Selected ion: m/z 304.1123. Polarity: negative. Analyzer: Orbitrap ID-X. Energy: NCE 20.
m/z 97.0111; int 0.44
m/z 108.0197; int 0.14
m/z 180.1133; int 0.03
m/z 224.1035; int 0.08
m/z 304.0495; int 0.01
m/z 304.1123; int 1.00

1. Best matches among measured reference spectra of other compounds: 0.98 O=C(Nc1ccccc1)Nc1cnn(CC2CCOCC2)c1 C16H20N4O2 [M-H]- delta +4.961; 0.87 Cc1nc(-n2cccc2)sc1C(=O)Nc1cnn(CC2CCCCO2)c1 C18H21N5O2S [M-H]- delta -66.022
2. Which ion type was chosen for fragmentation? [M-H]-
3. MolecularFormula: C15H19N3O2S
4. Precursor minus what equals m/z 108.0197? C11H16OS
5. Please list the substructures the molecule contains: amide; thiophene; pyrazole
6. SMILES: O=C(Cc1cccs1)Nc1cnn(CC2CCOCC2)c1
